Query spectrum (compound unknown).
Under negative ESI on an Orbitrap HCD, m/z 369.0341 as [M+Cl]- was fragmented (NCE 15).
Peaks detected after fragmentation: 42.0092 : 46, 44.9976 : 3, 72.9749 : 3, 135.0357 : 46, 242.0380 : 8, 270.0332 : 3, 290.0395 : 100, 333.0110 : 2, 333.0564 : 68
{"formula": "C13H11FN6O2S", "smiles": "n1(-c2ccccc2F)nnnc1SCC(=O)Nc1cc(C)on1"}
